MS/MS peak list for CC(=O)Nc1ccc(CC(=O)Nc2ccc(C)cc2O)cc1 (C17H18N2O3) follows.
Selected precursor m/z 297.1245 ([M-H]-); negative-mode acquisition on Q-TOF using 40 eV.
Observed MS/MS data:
STRONG, >30%: 122.061 [C7H8NO-]
MEDIUM, 5-30%: 174.057 [C10H8NO2-], 131.038 [C8H5NO-], 121.053 [C7H7NO-], 103.043 [C7H5N-], 146.061 [C9H8NO-], 148.040 [C8H6NO2-]
CCS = 178.4
